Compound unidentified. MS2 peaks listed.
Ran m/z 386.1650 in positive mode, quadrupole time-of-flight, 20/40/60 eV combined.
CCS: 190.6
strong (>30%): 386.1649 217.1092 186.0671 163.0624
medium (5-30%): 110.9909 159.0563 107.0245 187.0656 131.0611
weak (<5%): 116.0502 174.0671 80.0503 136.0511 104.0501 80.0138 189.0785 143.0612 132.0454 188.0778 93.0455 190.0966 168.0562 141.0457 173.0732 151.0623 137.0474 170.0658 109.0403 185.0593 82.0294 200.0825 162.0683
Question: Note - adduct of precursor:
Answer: [M+H]+
Question: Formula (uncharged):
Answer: C19H23N5O2S
Question: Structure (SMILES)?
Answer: CCCN(C(=O)c1cccs1)C1CCN(c2ncnc3onc(C)c23)CC1
